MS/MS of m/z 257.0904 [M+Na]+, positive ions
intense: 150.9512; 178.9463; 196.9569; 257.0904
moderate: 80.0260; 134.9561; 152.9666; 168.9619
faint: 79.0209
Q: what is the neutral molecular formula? C12H14N2O3
Assign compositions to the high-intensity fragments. 80.0260 C5H4O+
Give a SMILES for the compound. O=C(O)C1CCN(C(=O)c2ccccn2)CC1
MS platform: Orbitrap ID-X
CE: NCE 20
